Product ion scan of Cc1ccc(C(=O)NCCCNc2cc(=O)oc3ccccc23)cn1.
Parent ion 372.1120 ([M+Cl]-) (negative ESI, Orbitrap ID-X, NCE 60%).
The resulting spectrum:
masses: [41.9980, 92.0499, 117.0338, 118.0292, 135.0555, 136.0397, 160.0396, 200.0710]
heights: [0.342, 0.081, 0.082, 0.418, 0.395, 0.066, 1.000, 0.155]
